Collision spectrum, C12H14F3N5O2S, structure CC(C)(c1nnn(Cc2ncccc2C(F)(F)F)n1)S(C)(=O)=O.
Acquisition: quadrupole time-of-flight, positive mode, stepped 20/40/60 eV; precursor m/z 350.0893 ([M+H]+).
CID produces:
#m/z (Th)  RA  ion
128.031  0.10  C6H4F2N+
135.035  0.05
141.039  0.03
144.081  0.08
145.088  0.06
146.022  0.03  C6H3F3N+
155.042  0.04
160.037  0.05  C7H5F3N+
161.045  0.82
175.048  0.16
185.045  0.05
198.053  0.66
199.060  0.56
214.084  0.31
227.079  0.03
242.091  0.05
243.098  1.00
270.097  0.07  C11H11F3N5+
322.084  0.24
350.090  0.03  C12H15F3N5O2S+
Ion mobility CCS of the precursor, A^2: 168.0
